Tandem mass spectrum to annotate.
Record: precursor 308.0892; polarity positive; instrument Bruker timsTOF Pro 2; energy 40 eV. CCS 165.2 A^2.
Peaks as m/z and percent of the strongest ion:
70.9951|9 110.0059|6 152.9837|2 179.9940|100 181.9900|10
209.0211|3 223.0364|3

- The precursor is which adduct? [M+H]+
- Give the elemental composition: C14H17N3OS2
- Structure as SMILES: CC1C(=O)NCCCN1Cc1csc(-c2ccsc2)n1
- Compound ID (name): 3-methyl-4-{[2-(thiophen-3-yl)-1,3-thiazol-4-yl]methyl}-1,4-diazepan-2-one
